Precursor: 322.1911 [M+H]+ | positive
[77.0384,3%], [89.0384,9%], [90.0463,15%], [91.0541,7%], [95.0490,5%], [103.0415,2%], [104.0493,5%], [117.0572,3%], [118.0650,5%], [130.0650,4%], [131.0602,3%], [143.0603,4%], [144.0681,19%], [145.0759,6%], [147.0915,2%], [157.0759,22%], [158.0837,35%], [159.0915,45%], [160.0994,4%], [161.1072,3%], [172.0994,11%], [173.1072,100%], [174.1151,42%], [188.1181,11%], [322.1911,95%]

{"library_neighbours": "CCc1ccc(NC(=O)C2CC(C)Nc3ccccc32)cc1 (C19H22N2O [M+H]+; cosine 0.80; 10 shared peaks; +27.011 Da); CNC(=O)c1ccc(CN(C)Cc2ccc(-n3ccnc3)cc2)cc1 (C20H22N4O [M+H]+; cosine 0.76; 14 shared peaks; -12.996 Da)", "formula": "C20H23N3O", "fragments": "174.1151 C11H14N2+; 173.1072 C11H13N2+; 159.0915 C10H11N2+", "diagnostic_ions": "91.0541 = benzyl/tropylium", "rdbe": "11", "name": "N-[(2-ETHYL-1-METHYL-1H-1,3-BENZODIAZOL-5-YL)METHYL]-2-(2-METHYLPHENYL)ACETAMIDE", "smiles": "CCc1nc2cc(CNC(=O)Cc3ccccc3C)ccc2n1C", "instrument": "Orbitrap ID-X, MSn scans merged into one pseudo-MS2", "collision_energy": "merged NCE 20/40/60"}
